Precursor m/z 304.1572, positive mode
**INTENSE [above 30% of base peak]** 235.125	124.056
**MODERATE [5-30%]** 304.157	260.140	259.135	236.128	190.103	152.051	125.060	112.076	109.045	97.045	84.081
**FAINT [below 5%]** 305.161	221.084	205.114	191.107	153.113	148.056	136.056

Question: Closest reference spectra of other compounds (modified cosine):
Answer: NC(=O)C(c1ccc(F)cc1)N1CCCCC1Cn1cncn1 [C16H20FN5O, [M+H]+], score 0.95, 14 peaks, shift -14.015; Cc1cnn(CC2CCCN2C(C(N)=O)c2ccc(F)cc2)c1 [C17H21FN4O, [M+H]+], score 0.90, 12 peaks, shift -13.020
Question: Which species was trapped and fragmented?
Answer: [M+H]+
Question: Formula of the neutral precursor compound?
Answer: C15H18FN5O
Question: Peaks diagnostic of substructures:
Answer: 109.045 = fluorobenzyl
Question: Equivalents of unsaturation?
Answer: 9
Question: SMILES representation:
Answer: NC(=O)C(c1ccc(F)cc1)N1CCCC1Cn1cncn1
Question: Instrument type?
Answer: Bruker timsTOF Pro 2
Question: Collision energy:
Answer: stepped 20/40/60 eV
Question: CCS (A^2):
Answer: 166.2
